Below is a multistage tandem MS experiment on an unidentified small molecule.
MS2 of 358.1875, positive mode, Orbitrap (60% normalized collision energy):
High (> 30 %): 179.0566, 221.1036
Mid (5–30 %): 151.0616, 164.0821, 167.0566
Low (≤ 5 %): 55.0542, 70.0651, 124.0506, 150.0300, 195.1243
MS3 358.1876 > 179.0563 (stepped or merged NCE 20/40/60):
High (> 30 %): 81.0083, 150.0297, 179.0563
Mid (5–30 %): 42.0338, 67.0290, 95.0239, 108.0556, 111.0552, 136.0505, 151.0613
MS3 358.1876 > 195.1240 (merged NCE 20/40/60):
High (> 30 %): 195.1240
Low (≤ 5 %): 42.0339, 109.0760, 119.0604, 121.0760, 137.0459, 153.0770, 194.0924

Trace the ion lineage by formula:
C18H24N5O3+ -(C11H17NO)-> C7H7N4O2+
C18H24N5O3+ -(C9H9NO2)-> C9H15N4O+
1. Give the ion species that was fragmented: [M+H]+
2. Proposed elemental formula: C18H23N5O3
3. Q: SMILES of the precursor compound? c1cc(NC(=O)Nc2cnc(OC)nc2N2CCCC2)c(C)cc1OC
